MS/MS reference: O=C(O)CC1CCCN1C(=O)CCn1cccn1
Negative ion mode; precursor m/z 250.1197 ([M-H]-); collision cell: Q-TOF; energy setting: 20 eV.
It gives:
65.013/5
67.031/50
128.072/75
136.079/6
138.093/90
182.083/39
206.129/100
Ion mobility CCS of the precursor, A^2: 158.4
